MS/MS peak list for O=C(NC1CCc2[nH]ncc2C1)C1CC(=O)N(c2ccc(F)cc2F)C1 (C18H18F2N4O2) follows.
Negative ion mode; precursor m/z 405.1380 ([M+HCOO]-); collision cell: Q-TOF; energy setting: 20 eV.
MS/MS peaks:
218.093 100
359.132 7
Ion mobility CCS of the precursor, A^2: 196.2
